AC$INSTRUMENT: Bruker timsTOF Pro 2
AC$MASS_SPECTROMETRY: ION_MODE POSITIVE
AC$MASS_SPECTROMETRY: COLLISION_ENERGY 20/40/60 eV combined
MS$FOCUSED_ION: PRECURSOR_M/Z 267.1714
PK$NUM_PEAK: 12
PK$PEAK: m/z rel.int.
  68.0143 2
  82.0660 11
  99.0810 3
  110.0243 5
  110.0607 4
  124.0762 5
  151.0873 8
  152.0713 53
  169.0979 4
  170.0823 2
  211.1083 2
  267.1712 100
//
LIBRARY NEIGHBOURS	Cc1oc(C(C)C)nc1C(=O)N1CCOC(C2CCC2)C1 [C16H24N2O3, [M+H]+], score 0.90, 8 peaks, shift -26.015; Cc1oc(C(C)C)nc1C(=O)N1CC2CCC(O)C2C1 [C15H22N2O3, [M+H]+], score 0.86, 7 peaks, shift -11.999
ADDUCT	[M+H]+
CANDIDATE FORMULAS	C11H23FN2O4 (-0.2 ppm), C14H22N2O3 (+4.1 ppm), C12H24F2N2S (+4.9 ppm), C9H23ClN6O (+7.3 ppm), C11H26N2O3S (-8.6 ppm); 13 CHNOPSFCl formulas within 10 ppm
FORMULA	C14H22N2O3
FRAGMENTS	152.0713 C8H10NO2+, 151.0873 C8H11N2O+, 82.0660 C5H8N+
GROUPS	amide
SMILES	n1c(C(C)C)oc(C)c1C(=O)NC1COCC1(C)C
